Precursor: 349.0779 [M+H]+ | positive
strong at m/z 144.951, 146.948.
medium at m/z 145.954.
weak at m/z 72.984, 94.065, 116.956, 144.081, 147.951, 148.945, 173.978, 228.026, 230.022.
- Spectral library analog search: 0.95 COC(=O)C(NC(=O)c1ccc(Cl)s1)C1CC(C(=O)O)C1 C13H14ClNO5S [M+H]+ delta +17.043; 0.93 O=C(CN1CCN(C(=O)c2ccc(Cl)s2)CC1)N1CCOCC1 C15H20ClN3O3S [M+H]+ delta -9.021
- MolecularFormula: C17H17ClN2O2S
- Label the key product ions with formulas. 228.026 C10H11ClNOS+, 144.951 C5H2ClOS+
- rdbe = 10
- Can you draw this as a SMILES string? O=C(Nc1ccccc1)C1CCN(C(=O)c2ccc(Cl)s2)CC1
- Instrument: Bruker timsTOF Pro 2
- Collision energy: 40 eV
- Collision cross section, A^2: 181.4
